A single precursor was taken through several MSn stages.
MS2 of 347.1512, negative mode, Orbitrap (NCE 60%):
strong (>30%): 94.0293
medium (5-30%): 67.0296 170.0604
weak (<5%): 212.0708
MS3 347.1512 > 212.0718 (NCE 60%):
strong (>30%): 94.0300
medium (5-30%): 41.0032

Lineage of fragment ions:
C20H19N4O2- -(C7H9N3)-> C13H10NO2-
adduct	[M-H]-
formula	C20H20N4O2
smiles	O=C(NC1CC(Cn2cccn2)C1)c1ccc(Oc2cccnc2)cc1
